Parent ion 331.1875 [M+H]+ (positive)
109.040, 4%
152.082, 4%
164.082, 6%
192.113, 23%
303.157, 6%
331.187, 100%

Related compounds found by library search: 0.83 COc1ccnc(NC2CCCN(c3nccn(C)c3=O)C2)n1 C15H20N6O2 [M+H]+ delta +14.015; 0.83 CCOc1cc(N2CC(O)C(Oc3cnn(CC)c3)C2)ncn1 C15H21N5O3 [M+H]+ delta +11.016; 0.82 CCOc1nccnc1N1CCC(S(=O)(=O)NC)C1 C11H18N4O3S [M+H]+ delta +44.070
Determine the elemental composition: C16H22N6O2
Q: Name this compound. N~5~-[1-(3-ETHOXY-2-PYRAZINYL)TETRAHYDRO-1H-PYRROL-3-YL]-N~5~,1-DIMETHYL-1H-PYRAZOLE-5-CARBOXAMIDE
Molecular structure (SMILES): CCOc1nccnc1N1CCC(N(C)C(=O)c2ccnn2C)C1
Instrument: Orbitrap ID-X
CE: NCE 20
